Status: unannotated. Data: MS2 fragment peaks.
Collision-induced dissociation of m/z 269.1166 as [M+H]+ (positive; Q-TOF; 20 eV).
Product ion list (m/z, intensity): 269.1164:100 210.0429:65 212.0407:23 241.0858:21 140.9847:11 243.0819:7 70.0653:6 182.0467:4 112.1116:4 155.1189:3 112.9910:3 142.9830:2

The [M+H]+ assignment implies a neutral mass of 269.1166 - 1.0073 = 268.1093 Da.
Accurate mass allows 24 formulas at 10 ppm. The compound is C12H17ClN4O (+0.9 ppm, 6 rings plus double bonds).
Peak-by-peak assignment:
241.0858 C10H14ClN4O+, loss of ethylene (C2H4)
210.0429 C9H9ClN3O+, loss of C3H9N
182.0467 C8H9ClN3+, loss of C4H9NO
140.9847 C5H2ClN2O+, loss of C7H16N2
70.0653 C4H8N+, loss of C8H10ClN3O; pyrrolinium (proline/pyrrolidine immonium)
Best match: CCCN(C(=O)c1ncncc1Cl)C1CCNC1 [C12H17ClN4O]
